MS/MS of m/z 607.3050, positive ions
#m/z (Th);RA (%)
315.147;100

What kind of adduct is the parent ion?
[2M+Na]+
Based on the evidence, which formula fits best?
C19H20N2O
Determine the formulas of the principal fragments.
315.147 C19H20N2NaO+
Which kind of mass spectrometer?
Bruker timsTOF Pro 2
CE:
40 eV
CCS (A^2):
243.0
